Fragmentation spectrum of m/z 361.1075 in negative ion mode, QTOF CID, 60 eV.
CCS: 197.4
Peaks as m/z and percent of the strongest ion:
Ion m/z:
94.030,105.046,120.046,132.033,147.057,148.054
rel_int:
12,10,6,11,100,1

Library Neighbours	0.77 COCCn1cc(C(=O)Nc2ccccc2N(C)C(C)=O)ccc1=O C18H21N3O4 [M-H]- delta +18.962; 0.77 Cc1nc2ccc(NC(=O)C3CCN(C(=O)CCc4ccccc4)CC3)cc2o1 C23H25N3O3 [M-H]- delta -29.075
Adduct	[M-H]-
Candidate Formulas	C17H19ClN4O3 (+0.6 ppm), C13H20FN4O5P (-2.1 ppm), C23H14N4O (-5.5 ppm), C12H25ClF2N4S2 (-8.1 ppm), C11H26N2O7S2 (-9.3 ppm); 114 CHNOPSFCl formulas within 10 ppm
Formula	C17H19ClN4O3
Name	N-(3-chloro-4-acetamidophenyl)-4-(3-cyclopropyl-1,2,4-oxadiazol-5-yl)butanamide
Smiles	CC(=O)Nc1ccc(NC(=O)CCCc2nc(C3CC3)no2)cc1Cl
